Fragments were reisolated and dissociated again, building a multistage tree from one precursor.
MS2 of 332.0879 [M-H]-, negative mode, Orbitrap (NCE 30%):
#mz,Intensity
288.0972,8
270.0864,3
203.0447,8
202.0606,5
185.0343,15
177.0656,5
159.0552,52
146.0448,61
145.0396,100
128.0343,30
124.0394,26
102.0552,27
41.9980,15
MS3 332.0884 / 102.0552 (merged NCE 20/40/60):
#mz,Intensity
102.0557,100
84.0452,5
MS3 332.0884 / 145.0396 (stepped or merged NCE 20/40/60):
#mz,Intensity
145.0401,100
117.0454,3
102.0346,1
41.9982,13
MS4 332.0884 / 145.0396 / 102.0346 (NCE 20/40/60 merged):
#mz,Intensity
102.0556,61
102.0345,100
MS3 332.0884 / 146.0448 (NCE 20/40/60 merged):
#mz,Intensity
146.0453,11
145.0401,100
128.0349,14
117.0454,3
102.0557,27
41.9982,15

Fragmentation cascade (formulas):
C15H14N3O6-, minus C11H6N2O4 gives C4H8NO2-
C15H14N3O6-, minus C7H9NO5 gives C8H5N2O-, minus CHNO gives C7H4N-
C15H14N3O6-, minus C10H6N2O2 gives C5H8NO4-
{"formula": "C15H15N3O6", "smiles": "C(CCC(=O)O)(NC(=O)Cn1cnc2ccccc2c1=O)C(=O)O"}
